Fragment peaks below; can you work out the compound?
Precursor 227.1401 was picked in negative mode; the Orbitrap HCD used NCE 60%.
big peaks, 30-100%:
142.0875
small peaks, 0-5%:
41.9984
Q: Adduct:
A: [M-H]-
Q: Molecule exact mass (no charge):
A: 228.1474
Q: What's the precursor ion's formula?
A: C11H19N2O3-
Q: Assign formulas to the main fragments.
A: 142.0875 C7H12NO2-
Q: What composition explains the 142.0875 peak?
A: C7H12NO2-
Q: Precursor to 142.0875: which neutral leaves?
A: C4H7NO
Q: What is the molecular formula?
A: C11H20N2O3
Q: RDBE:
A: 3
Q: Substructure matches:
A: carboxylic acid, urea
Q: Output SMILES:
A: CC(C)NC(=O)NC1(C(=O)O)CCCCC1
